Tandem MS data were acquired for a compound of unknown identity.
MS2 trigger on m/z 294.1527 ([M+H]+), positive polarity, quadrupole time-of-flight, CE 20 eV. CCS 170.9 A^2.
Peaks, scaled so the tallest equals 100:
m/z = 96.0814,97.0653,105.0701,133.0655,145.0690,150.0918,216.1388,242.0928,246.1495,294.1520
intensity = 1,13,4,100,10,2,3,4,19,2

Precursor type [M+H]+; M(neutral) = 294.1527 - 1.0073 = 293.1454 Da.
Formula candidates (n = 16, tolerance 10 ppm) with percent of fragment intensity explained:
C9H23N7S2 -0.7 ppm, 89%
C16H23NO2S +1.6 ppm, 97%
C13H24FNO3S -2.3 ppm, 94%
C13H21F2NO4 +5.3 ppm, 94%
C16H20FNO3 +9.2 ppm, 91%
C16H23NO2S explains the most fragment signal, so it is taken as the formula (+1.6 ppm, 6 rings plus double bonds).
Here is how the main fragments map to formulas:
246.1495 C15H20NO2+, loss of methanethiol (CH4S)
145.0690 C7H13OS+, loss of C9H11NO
133.0655 C9H9O+, loss of C7H15NOS
105.0701 C8H9+, loss of C8H15NO2S
97.0653 C6H9O+, loss of C10H15NOS
The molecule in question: 2,4-dimethyl-N-{[4-(methylsulfanyl)oxan-4-yl]methyl}benzamide (C16H23NO2S), SMILES c1(C)cc(C)ccc1C(=O)NCC1(SC)CCOCC1.
